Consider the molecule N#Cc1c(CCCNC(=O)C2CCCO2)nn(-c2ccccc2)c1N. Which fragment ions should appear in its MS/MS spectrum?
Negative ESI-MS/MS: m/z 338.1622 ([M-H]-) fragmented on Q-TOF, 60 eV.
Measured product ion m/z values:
<peaks>
{64.0071, 4}
{65.0153, 3}
{90.0105, 100}
{117.0459, 16}
{118.0411, 5}
{196.0749, 3}
{209.0837, 10}
</peaks>
CCS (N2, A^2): 177.2
